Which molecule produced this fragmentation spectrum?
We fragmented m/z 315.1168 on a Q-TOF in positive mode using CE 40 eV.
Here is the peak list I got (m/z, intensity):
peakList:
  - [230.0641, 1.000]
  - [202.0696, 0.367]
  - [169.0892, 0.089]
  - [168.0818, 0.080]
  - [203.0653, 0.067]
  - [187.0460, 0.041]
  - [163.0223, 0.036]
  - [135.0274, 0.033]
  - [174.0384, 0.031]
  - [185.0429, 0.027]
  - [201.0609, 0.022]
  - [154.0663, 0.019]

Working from [M+H-NH3]+: M = 315.1168 + 16.0193 = 331.1361 Da.
Formula: C17H21N3O2S, +1.9 ppm, RDBE 9 (one of 54 candidates at 10 ppm).
Fragment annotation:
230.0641 C13H12NOS+, loss of C4H7NO
203.0653 C11H11N2S+, loss of C6H8O2
202.0696 C12H12NS+, loss of C5H7NO2
187.0460 C11H9NS+, loss of C6H10NO2
174.0384 C10H8NS+, loss of C7H11NO2
163.0223 C9H7OS+, loss of C8H12N2O
135.0274 C8H7S+, loss of C9H12N2O2
It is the C17H21N3O2S compound drawn as CC(C(N)=O)N(C)C(=O)c1c(-n2cccc2)sc2c1CCCC2.
